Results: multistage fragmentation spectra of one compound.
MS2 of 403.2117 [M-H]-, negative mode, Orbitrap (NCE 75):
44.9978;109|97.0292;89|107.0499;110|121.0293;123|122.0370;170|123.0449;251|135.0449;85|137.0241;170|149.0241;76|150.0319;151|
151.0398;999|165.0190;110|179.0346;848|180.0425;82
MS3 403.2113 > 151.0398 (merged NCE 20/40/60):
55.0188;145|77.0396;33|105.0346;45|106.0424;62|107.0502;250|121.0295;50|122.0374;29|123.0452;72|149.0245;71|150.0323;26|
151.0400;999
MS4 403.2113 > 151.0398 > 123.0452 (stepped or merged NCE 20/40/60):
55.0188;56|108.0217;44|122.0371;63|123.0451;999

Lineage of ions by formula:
C23H31O6- -(C15H24O3)-> C8H7O3- -(CO)-> C7H7O2-
1. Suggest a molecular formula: C23H32O6
2. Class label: Organoheterocyclic compounds / Benzofurans
3. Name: Mer NF5003B
4. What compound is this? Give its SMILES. CC1(C)C(O)C(O)CC2(C)C1CCC(C)C21Cc2c(O)cc(CO)c(C=O)c2O1
5. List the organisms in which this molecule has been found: Stachybotrys chartarum
